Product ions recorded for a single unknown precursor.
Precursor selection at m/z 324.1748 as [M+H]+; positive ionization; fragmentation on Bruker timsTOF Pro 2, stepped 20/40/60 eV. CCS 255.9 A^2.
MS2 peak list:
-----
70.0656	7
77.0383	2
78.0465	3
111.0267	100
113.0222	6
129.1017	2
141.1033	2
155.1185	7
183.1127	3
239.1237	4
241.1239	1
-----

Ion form [M+H]+; neutral M computed as 324.1748 - 1.0073 = 323.1675.
28 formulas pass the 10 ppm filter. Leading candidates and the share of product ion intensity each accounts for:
C9H25N9S2 +0.3 ppm, 85%
C13H26FN3O3S -1.1 ppm, 98%
C16H25N3O2S +2.4 ppm, 99%
C11H26ClN7S +5.0 ppm, 88%
C9H22FN9OS +7.2 ppm, 93%
Of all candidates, C16H25N3O2S explains the product ions best (+2.4 ppm, RDBE 6).
Assigned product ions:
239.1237 C12H19N2OS+, loss of C4H7NO
183.1127 C9H15N2O2+, loss of C7H11NS
155.1185 C8H15N2O+, loss of C8H11NOS
111.0267 C6H7S+, loss of C10H19N3O2
70.0656 C4H8N+, loss of C12H18N2O2S; pyrrolinium (proline/pyrrolidine immonium)
Assign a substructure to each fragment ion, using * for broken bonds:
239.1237 *N1CCCC1C(=O)N(C)Cc1sccc1C
183.1127 *C(=O)C1CCCN1C(=O)NC(C)C
155.1185 *C1CCCN1C(=O)NC(C)C
111.0267 *Cc1sccc1C
The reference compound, Cc1ccsc1CN(C)C(=O)C1CCCN1C(=O)NC(C)C, has the formula C16H25N3O2S.
